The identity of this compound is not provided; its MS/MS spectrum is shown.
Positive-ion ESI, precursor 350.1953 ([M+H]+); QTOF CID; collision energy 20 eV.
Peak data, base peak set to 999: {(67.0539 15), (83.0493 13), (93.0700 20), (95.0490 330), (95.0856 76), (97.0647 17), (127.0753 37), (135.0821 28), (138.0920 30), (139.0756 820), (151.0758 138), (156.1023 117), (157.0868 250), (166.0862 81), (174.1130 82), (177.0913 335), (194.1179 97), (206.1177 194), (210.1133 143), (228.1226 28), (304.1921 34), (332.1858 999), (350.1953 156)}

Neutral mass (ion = [M+H]+): 350.1953 - 1.0073 = 349.1880 Da.
Of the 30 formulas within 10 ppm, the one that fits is C19H27NO5 (-2.6 ppm, RDBE 7).
Given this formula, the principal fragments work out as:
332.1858 C19H26NO4+, loss of water (H2O)
210.1133 C11H16NO3+, loss of C8H12O2
206.1177 C12H16NO2+, loss of C7H12O3
177.0913 C11H13O2+, loss of C8H15NO3
157.0868 C8H13O3+, loss of C11H15NO2
156.1023 C8H14NO2+, loss of C11H14O3
151.0758 C9H11O2+, loss of C10H17NO3
139.0756 C8H11O2+, loss of C11H17NO3
95.0490 C6H7O+, loss of C13H21NO4
Fragments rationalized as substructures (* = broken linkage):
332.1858 *C(=O)C(CNC(=O)CCOc1cc(C)ccc1C)C1CCOCC1
210.1133 *CCC(=O)NCC(C(*)=O)C1CCOCC1
206.1177 *CNC(=O)CCOc1cc(C)ccc1C
177.0913 *C(=O)CCOc1cc(C)ccc1C
Record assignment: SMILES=Cc1ccc(C)c(OCCC(=O)NCC(C(=O)O)C2CCOCC2)c1; formula=C19H27NO5
